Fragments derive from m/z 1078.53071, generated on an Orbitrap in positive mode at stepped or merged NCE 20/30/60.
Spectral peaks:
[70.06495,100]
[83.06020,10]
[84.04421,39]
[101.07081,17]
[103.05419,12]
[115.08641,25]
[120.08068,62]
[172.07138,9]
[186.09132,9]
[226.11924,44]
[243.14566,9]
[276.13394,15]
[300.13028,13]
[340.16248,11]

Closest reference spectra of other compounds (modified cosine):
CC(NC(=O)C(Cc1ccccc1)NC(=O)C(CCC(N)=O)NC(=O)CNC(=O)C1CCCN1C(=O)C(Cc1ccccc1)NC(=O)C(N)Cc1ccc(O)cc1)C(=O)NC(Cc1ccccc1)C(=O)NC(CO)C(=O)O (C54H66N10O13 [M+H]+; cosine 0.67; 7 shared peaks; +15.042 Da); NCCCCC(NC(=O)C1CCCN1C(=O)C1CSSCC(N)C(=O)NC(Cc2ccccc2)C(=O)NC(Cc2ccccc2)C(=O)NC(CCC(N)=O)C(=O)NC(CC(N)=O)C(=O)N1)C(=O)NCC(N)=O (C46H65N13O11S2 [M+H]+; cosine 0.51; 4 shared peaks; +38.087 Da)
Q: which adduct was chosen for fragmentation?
[M+H]+
What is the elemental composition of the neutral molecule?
C50H71N13O14
Assigned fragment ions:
276.13394 C14H18N3O3+; 120.08068 C8H10N+; 103.05419 C8H7+; 70.06495 C4H8N+
What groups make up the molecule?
carboxylic acid; amide; primary amine; benzene ring; pyrrolidine
Can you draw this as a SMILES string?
C(CC(NC(=O)C1CCCN1C(=O)C(CCC(N)=O)NC(=O)C(N)Cc1ccccc1)C(=O)NC(CC(N)=O)C(=O)NCC(=O)NC(CCC(N)=O)C(=O)NC(Cc1ccccc1)C(=O)NC(C(=O)O)C(C)CC)C(N)=O
Library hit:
Nucleoprotein (396-404)
